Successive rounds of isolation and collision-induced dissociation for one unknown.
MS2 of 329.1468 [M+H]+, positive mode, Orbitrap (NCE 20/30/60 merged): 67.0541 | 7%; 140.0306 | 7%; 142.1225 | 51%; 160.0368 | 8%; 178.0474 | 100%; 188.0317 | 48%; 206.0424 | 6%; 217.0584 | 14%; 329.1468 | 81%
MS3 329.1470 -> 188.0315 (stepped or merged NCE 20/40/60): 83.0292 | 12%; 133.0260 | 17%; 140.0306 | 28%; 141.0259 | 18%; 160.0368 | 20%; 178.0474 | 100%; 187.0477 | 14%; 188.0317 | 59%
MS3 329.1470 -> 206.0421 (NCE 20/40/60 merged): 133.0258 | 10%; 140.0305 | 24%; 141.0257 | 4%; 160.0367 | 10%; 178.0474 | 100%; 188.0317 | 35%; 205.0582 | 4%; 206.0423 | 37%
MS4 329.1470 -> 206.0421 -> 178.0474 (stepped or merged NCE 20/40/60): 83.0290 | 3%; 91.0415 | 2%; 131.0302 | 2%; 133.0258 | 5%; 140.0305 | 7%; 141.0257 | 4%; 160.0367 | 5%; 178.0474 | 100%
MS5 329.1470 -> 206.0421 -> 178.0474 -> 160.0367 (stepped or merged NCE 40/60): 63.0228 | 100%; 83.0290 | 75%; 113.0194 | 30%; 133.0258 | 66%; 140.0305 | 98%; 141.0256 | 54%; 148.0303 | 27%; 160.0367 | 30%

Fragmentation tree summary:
C16H20F3N2O2+ -(C8H15NO)-> C8H5F3NO+
Formula	C16H19F3N2O2
Smiles	O=C(Cc1cc(C(F)(F)F)ccn1)N1CC(C2CCOCC2)C1
